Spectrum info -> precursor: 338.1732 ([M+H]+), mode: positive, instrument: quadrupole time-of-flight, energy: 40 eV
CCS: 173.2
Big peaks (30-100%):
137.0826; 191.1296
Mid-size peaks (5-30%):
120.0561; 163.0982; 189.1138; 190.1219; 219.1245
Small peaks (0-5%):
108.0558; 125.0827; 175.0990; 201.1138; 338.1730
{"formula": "C17H19N7O", "smiles": "c1ccc(-c2noc(C3CCN(c4cc(C)nc(N)n4)CC3)n2)nc1"}
